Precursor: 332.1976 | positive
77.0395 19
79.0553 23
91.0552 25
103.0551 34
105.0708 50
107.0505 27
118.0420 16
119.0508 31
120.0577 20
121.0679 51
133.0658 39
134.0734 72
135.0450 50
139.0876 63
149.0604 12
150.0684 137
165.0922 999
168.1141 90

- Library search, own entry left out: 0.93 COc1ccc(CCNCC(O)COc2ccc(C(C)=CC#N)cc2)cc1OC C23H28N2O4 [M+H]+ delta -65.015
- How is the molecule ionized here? [M+H]+
- Candidate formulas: C15H26FN3O4 (-1.2 ppm), C18H25N3O3 (+2.2 ppm), C18H28ClF2N (+7.5 ppm), C15H29N3O3S (-8.0 ppm); 24 CHNOPSFCl formulas within 10 ppm
- Assigned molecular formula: C18H25N3O3
- What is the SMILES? COc1ccc(C(C)NCC2CCOC2c2ncc[nH]2)cc1OC
- MS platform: Bruker timsTOF Pro 2
- Energy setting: 20/40/60 eV combined
- CCS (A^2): 180.6
